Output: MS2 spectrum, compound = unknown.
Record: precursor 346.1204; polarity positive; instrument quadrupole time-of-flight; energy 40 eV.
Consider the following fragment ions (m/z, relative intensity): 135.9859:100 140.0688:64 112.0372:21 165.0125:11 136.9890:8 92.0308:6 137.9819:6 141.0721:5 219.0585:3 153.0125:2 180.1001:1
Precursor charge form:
[M+H]+
Assigned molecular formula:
C15H18F3N3OS
Give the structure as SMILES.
CCN(CC1CCN(C(=O)c2sccc2C#N)C1)CC(F)(F)F
